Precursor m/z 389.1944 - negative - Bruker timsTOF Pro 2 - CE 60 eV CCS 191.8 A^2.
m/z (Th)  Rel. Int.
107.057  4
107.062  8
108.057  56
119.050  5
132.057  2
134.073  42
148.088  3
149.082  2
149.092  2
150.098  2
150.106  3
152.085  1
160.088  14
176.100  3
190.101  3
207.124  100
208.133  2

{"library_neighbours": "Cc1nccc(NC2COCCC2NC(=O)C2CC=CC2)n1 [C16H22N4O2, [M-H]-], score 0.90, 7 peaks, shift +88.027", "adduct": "[M+HCOO]-", "formula": "C17H24N6O2", "smiles": "Cn1cc(CC(=O)NC2CCOCC2Nc2ccnc(C)n2)c(C)n1"}
